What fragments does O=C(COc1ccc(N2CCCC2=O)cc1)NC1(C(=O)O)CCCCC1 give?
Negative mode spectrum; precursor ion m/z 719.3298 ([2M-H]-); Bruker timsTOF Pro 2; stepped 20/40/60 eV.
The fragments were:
142.0866 33 C7H12NO2-
176.0721 271 C10H10NO2-
182.0826 112 C9H12NO3-
359.1627 999 C19H23N2O5-
CCS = 258.0
